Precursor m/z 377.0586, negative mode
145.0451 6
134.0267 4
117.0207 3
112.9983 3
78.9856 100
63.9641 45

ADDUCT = [M+HCOO]-
FORMULA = C13H17ClN2O4S
PRECURSOR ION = C14H18ClN2O6S-
FRAGMENTS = 145.0451 C5H9N2OS-; 134.0267 C4H8NO2S-; 78.9856 CH3O2S-; 63.9641 O2S-
GROUPS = sulfone, methoxy, urea, benzene ring, aryl chloride
SMILES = COc1ccc(Cl)cc1CNC(=O)NC1CCS(=O)(=O)C1
INSTRUMENT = Bruker timsTOF Pro 2
COLLISION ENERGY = 60 eV
CCS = 185.6
